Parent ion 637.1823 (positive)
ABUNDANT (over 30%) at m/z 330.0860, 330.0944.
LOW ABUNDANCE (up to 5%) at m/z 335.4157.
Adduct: [2M+Na]+
Formula: C17H13N3O3
Fragments: 330.0860 C17H13N3NaO3+
Instrument: Bruker timsTOF Pro 2
Collision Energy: 20/40/60 eV combined
Ccs: 249.5
